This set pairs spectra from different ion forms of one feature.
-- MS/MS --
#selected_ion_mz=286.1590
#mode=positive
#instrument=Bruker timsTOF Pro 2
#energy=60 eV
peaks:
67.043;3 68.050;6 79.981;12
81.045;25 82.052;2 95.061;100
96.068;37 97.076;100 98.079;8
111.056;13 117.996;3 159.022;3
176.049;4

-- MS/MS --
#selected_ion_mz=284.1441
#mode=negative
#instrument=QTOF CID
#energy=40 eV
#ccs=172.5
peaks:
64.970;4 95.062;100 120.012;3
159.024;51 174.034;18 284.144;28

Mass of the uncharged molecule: 285.1517 from 286.1590 as [M+H]+; 285.1514 from 284.1441 as [M-H]-.
Q: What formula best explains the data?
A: C13H23N3O2S
Q: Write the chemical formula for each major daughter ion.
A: from the [M-H]- precursor, 174.034 C5H8N3O2S-, 120.012 C3H6NO2S-, 95.062 C5H7N2-, 64.970 HO2S-
Q: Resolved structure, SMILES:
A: Cc1nn(C)cc1S(=O)(=O)NCC1CCCCCC1
